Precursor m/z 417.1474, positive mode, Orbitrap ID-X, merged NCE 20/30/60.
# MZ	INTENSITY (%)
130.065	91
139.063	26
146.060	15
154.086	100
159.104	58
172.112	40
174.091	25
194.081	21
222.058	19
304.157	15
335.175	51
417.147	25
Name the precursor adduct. [M+H]+
Mass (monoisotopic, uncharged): 416.1406
Precursor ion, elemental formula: C21H25N2O5S+
The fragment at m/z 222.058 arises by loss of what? C10H13NO3
Assigned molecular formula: C21H24N2O5S
Rings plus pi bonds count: 11
Suggested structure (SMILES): CCCn1cc(S(=O)(=O)CC(=O)Nc2ccc(OC)cc2OC)c2ccccc21
